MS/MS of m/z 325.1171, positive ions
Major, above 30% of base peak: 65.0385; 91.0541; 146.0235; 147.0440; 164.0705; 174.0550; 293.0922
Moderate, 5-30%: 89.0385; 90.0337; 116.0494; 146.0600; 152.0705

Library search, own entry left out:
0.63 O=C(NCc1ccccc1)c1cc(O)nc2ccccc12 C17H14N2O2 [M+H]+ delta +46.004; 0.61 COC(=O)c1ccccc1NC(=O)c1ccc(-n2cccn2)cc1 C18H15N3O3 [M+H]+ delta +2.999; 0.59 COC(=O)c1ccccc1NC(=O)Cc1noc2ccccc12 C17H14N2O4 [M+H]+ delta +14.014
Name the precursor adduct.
[M+H]+
What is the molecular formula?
C18H16N2O4
What's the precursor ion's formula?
C18H17N2O4+
Determine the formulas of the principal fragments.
293.0922 C17H13N2O3+; 174.0550 C10H8NO2+; 164.0705 C9H10NO2+
SMILES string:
COC(=O)c1cccc(NC(=O)Cc2noc3ccc(C)cc23)c1
Instrument:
Orbitrap ID-X, MSn scans merged into one pseudo-MS2
Collision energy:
NCE 20/30/40/60 merged
